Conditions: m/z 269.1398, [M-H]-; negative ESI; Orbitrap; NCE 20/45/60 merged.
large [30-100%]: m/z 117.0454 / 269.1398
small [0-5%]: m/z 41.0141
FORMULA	C15H18N4O
FRAGMENTS	117.0454 C7H5N2-
CLASS	Organoheterocyclic compounds / Benzopyrazoles
GROUPS	amide; tertiary amine; benzene ring; piperidine; pyrazole
NAME	Facinicline
SMILES	O=C(NC1CN2CCC1CC2)c1n[nH]c2ccccc12
